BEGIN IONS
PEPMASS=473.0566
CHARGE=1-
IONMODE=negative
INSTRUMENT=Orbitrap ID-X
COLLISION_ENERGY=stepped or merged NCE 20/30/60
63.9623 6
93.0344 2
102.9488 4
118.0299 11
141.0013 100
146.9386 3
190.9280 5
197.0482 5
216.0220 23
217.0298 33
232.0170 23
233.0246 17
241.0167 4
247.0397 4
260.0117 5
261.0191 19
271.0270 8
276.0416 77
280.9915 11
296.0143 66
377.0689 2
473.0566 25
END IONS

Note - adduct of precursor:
[M-H]-
Theoretical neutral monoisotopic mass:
474.0652
Annotate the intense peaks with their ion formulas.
63.9623 O2S-
The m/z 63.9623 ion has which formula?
O2S-
Neutral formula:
C22H19ClN2O6S
RDBE:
14
Predicted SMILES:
COc1ccc(Cl)cc1N(CC(=O)Nc1ccc2c(c1)OCO2)S(=O)(=O)c1ccccc1
